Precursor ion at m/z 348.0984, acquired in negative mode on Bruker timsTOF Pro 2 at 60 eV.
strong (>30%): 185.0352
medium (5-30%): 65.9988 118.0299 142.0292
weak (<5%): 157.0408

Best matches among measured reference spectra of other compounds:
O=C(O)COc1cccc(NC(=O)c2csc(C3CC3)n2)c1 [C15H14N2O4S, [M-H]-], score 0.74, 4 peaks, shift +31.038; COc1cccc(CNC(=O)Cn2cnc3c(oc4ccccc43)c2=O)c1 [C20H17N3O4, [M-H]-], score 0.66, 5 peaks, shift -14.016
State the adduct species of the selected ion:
[M-H]-
Formulas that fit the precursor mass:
C19H15N3O4 (-1.7 ppm), C12H17F6N3S (+2.7 ppm), C11H26Cl2N3O3P (-9.2 ppm); 88 CHNOPSFCl formulas within 10 ppm
Elemental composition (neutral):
C19H15N3O4
Can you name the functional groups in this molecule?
amide, benzene ring, furan, pyrimidine
Give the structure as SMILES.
O=C(Cn1cnc2c(oc3ccccc32)c1=O)NOCc1ccccc1
